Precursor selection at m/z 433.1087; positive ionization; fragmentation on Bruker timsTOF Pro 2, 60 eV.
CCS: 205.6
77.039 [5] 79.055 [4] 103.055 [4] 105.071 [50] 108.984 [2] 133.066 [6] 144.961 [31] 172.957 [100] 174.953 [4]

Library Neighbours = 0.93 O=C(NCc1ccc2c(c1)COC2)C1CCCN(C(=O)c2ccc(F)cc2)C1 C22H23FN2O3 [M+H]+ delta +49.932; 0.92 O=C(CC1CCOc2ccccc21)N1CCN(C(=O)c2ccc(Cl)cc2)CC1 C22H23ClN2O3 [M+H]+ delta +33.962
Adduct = [M+H]+
Candidate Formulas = C22H22Cl2N2O3 (+1.6 ppm), C20H23F3O3S2 (-6.1 ppm), C17H24F4O4S2 (-8.8 ppm), C13H22F6N2O3S2 (+8.8 ppm), C14H22ClF5O7 (+9.3 ppm); 297 CHNOPSFCl formulas within 10 ppm
Formula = C22H22Cl2N2O3
Groups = amide, benzene ring, piperidine, aryl chloride
Smiles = O=C(NCc1ccc2c(c1)COC2)C1CCCN(C(=O)c2ccc(Cl)c(Cl)c2)C1
